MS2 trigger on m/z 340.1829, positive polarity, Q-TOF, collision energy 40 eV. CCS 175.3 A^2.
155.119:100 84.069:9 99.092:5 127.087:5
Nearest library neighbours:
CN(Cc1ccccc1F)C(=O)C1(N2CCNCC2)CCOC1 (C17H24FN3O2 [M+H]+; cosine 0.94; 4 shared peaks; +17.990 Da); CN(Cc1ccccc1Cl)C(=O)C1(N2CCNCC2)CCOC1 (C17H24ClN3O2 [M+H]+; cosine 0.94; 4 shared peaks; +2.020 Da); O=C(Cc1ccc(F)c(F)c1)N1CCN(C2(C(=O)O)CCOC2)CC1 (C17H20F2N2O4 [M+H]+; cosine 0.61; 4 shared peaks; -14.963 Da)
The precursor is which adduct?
[M+H]+
What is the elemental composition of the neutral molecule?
C17H23F2N3O2
Double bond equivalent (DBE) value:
7
SMILES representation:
C1COCC1(C(=O)N(C)Cc1ccc(F)cc1F)N1CCNCC1
